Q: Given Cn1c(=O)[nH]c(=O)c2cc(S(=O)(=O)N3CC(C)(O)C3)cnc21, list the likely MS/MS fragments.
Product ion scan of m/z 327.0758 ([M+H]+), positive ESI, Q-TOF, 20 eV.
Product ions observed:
176.046 [171]; 190.063 [29]; 192.041 [71]; 204.077 [39]; 240.008 [1000]; 245.105 [87]; 309.064 [127]; 327.076 [493]
CCS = 174.8
